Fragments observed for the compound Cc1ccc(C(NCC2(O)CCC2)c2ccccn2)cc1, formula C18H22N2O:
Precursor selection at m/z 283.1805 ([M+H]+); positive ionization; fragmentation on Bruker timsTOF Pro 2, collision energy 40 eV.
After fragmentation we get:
strong (>30%): 167.0735 [C12H9N+] 182.0967 [C13H12N+]
medium (5-30%): 181.0889 [C13H11N+]
